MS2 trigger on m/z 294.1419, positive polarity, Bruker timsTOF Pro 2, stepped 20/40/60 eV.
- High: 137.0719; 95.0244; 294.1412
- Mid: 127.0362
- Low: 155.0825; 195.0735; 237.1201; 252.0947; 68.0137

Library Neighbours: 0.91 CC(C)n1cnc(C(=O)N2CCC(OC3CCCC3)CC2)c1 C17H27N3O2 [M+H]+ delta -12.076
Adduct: [M+H]+
Formula: C15H17F2N3O
Fragments: 137.0719 C7H9N2O+; 127.0362 C7H5F2+; 95.0244 C4H3N2O+
Smiles: CC(C)n1cnc(C(=O)N(C)Cc2cc(F)cc(F)c2)c1
Name: N-[(3,5-difluorophenyl)methyl]-N-methyl-1-(propan-2-yl)-1H-imidazole-4-carboxamide
